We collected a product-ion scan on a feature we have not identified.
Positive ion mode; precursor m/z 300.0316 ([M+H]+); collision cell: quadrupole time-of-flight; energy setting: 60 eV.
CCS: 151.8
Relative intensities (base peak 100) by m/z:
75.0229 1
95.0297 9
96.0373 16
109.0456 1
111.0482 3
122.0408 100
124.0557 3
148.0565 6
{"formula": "C10H9F4NO3S", "groups": "alcohol; aniline nitrogen; benzene ring; trifluoromethyl; aryl fluoride", "smiles": "O=S(=O)(c1cc(F)ccc1N1CC(O)C1)C(F)(F)F"}
